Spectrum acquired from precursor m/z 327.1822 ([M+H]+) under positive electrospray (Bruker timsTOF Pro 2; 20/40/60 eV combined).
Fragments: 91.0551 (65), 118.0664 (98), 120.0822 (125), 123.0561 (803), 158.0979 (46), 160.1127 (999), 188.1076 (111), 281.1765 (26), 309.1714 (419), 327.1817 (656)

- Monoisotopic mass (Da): 326.1743
- Which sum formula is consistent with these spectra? C18H22N4O2
- Major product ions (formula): 309.1714 C18H21N4O+; 188.1076 C12H14NO+; 160.1127 C11H14N+; 158.0979 C11H12N+; 123.0561 C6H7N2O+; 120.0822 C8H10N+; 118.0664 C8H8N+; 91.0551 C7H7+
- Inferred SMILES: Cc1ccc(N2CCCC(NC(=O)c3cc(C)n(C)n3)C2=O)cc1
